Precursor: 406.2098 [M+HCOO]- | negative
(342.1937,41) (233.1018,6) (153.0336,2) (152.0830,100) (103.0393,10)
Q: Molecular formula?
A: C18H27N5O3
Q: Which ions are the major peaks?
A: 342.1937 C18H24N5O2-, 152.0830 C7H10N3O-
Q: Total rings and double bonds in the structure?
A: 8
Q: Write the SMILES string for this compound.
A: CC(C)n1cc(C(=O)NCC23CC(C(N)=O)(C2)C2(CCNCC2)O3)cn1
Q: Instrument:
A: Bruker timsTOF Pro 2
Q: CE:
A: 40 eV
Q: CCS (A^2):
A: 200.7
